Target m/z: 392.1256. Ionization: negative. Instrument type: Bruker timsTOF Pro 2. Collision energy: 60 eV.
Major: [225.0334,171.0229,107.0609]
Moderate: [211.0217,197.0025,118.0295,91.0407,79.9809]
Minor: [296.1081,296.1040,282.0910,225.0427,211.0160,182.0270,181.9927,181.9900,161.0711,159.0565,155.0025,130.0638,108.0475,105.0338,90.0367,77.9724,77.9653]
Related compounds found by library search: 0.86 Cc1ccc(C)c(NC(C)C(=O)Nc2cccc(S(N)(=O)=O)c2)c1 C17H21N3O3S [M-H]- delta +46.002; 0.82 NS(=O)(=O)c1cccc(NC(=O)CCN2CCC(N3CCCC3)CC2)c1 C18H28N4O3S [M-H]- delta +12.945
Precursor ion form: [M-H]-
Possible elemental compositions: C16H22F3N3O3S (-1.3 ppm), C17H25ClFNO6 (-6.5 ppm), C16H22ClF6NO (+8.8 ppm); 140 CHNOPSFCl formulas within 10 ppm
Give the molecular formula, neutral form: C16H22F3N3O3S
Annotate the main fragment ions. 225.0334 C9H9N2O3S-; 197.0025 C7H5N2O3S-; 181.9927 C7H4NO3S-; 171.0229 C6H7N2O2S-; 118.0295 C7H4NO-; 107.0609 C6H7N2-; 79.9809 H2NO2S-
Tentative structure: CC1(C)C(C(F)(F)F)CCN1CCC(=O)Nc1cccc(S(N)(=O)=O)c1
